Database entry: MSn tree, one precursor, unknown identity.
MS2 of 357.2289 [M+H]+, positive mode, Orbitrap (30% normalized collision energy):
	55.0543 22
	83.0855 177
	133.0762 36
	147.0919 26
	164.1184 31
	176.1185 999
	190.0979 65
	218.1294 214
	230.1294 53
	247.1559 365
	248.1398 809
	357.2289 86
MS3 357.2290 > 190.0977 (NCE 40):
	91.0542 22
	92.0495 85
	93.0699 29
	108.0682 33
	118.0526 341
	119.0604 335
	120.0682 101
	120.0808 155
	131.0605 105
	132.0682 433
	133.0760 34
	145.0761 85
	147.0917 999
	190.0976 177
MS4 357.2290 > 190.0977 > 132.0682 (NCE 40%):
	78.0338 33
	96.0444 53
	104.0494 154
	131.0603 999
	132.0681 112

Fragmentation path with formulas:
C20H29N4O2+ -(C10H17NO)-> C10H12N3O+ -(C2H4NO)-> C8H8N2+
1. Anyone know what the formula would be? C20H28N4O2
2. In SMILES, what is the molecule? O=C(C1CN(C(=O)C2CCCCC2)C1)N1CCC(c2ccncn2)CC1
